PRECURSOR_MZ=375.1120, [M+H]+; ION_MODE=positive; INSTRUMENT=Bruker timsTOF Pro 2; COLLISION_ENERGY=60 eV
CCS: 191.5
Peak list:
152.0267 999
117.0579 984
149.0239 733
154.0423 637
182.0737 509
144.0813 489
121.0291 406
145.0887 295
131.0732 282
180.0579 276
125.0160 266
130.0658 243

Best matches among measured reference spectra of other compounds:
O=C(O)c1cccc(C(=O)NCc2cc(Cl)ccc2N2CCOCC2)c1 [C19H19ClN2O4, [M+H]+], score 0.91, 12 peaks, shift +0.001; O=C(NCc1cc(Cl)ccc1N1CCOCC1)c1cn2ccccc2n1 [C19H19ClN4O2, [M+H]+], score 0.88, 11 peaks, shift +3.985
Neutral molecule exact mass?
374.1033
Which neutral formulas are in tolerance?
C15H20FN2O6P (+1.1 ppm), C10H21ClFN6O4P (+3.4 ppm), C19H19ClN2O4 (+3.7 ppm), C14H28Cl2N2OS2 (+7.3 ppm); 139 CHNOPSFCl formulas within 10 ppm
Which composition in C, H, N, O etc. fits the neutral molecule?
C19H19ClN2O4
Major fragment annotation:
182.0737 C10H13ClN+; 154.0423 C8H9ClN+; 152.0267 C8H7ClN+; 149.0239 C8H5O3+; 145.0887 C10H11N+; 144.0813 C10H10N+; 121.0291 C7H5O2+; 117.0579 C8H7N+
2D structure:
c1(CNC(=O)c2ccc(C(=O)O)cc2)cc(Cl)ccc1N1CCOCC1
Substance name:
4-({[5-chloro-2-(morpholin-4-yl)phenyl]methyl}carbamoyl)benzoic acid
